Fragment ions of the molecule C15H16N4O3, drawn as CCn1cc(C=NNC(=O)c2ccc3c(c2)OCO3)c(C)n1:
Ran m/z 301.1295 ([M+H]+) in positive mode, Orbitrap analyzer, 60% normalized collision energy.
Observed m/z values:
(56.050, 27.3), (65.039, 13.6) [C5H5+], (83.060, 9.5) [C4H7N2+], (108.056, 22.2) [C5H6N3+], (111.044, 8.0), (111.092, 21.3) [C6H11N2+], (121.029, 9.7) [C7H5O2+], (123.044, 7.4) [C7H7O2+], (136.087, 7.6) [C7H10N3+], (139.039, 7.5), (149.024, 100.0) [C8H5O3+], (149.035, 13.2) [C7H5N2O2+]
